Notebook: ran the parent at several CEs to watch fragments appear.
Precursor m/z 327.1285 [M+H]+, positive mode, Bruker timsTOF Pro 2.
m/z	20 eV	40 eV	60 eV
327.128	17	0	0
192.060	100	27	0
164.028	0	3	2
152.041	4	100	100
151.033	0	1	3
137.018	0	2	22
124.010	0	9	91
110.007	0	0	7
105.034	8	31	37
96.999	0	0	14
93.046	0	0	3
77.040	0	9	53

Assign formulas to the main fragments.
192.060 C9H10N3S+; 137.018 C6H5N2S+; 124.010 C5H4N2S+; 105.034 C7H5O+; 96.999 C4H3NS+; 77.040 C6H5+
Give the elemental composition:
C17H18N4OS
Elucidated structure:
c1(-c2csc(CN(C)C(=O)c3ccccc3)n2)cnn(CC)c1
